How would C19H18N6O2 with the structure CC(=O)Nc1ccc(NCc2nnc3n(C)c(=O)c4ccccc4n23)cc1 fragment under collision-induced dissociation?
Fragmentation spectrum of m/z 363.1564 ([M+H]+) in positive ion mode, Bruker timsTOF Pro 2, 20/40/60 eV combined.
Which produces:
tall (over 30%)	201.078 [C10H9N4O+] 213.078 [C11H9N4O+]
medium (5 to 30%)	116.050 [C8H6N+] 121.077 [C7H9N2+] 144.045 [C9H6NO+] 163.088 [C9H11N2O+] 185.072 363.158 [C19H19N6O2+]
